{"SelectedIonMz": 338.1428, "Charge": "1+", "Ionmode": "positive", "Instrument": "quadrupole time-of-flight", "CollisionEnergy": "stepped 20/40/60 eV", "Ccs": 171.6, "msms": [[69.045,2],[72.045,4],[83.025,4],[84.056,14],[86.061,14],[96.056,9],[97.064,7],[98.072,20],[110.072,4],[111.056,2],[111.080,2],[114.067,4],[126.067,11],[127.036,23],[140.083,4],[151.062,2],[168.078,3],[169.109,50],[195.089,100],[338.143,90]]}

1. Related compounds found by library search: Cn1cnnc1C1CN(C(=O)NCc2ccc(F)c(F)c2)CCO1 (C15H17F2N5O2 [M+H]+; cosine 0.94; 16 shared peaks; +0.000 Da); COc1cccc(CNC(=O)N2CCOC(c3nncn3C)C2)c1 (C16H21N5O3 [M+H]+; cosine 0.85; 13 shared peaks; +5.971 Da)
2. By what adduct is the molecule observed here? [M+H]+
3. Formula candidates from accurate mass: C15H17F2N5O2 (+1.5 ppm), C10H18ClF2N9 (+4.0 ppm), C9H22ClF2N5O4 (+8.0 ppm), C17H20FNO5 (+8.8 ppm); 50 CHNOPSFCl formulas within 10 ppm
4. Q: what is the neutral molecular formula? C15H17F2N5O2
5. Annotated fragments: 195.089 C8H11N4O2+, 127.036 C7H5F2+, 98.072 C4H8N3+
6. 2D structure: Cn1cnnc1C1CN(C(=O)NCc2cc(F)ccc2F)CCO1
